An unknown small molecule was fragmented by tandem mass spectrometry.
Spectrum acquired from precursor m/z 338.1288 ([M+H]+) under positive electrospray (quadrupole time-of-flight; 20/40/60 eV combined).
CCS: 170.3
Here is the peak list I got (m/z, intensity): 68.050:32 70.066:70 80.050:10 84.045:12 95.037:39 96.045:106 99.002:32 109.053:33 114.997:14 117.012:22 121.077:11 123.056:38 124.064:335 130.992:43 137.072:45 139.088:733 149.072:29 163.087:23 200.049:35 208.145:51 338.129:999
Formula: C14H19N5O3S
Smiles: CN(C)c1ncccc1OC1CCN(S(=O)(=O)c2c[nH]cn2)C1
